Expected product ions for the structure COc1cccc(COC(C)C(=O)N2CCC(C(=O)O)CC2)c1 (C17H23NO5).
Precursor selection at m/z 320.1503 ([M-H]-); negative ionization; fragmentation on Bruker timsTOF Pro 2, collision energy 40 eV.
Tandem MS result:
intense [above 30% of base peak]: 72.0462,106.0424,107.0503,121.0653,138.0918,140.1080 | moderate [5-30%]: 105.0345,111.0817,121.0296,128.0712,135.0452,137.0602,288.1251,320.1509 | faint [below 5%]: 122.0359,182.0819
